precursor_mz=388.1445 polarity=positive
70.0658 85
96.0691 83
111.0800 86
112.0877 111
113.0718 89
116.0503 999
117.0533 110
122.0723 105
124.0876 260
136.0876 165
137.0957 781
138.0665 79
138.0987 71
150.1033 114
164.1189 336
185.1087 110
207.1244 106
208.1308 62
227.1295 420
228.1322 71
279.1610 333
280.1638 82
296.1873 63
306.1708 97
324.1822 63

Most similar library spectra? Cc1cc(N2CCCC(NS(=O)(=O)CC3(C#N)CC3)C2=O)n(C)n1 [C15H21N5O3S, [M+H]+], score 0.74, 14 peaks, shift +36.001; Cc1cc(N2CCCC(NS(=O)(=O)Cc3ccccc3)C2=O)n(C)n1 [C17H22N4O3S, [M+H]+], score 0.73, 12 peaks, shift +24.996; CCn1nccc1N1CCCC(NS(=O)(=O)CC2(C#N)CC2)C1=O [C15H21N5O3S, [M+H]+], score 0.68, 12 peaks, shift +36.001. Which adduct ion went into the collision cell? [M+H]+. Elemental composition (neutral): C18H21N5O3S. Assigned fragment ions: 164.1189 C9H14N3+; 124.0876 C6H10N3+; 116.0503 C8H6N+. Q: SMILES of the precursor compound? Cc1cc(N2CCCC(NS(=O)(=O)Cc3cccc(C#N)c3)C2=O)n(C)n1. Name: 1-(3-cyanophenyl)-N-[1-(1,3-dimethyl-1H-pyrazol-5-yl)-2-oxopiperidin-3-yl]methanesulfonamide. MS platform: Bruker timsTOF Pro 2. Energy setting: 40 eV. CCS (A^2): 178.8.
